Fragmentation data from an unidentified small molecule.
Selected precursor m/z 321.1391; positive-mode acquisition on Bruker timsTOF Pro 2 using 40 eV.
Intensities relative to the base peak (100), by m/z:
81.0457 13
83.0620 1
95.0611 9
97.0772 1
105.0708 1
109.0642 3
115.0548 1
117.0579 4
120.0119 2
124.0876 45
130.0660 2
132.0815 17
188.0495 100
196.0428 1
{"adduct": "[M+H]+", "formula": "C15H20N4O2S", "smiles": "CN(CCn1cccn1)S(=O)(=O)N1CCc2ccccc2C1"}
